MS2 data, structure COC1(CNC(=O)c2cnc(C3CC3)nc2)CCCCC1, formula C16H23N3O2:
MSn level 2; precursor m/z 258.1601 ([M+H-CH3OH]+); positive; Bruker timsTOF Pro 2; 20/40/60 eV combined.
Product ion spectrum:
67.054 3 C5H7+
92.050 10
93.045 5 C5H5N2+
95.086 24 C7H11+
118.054 5 C7H6N2+
119.061 44 C7H7N2+
147.056 100 C8H7N2O+
164.083 30 C8H10N3O+
176.083 4 C9H10N3O+
258.161 74 C15H20N3O+
Ion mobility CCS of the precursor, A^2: 165.6
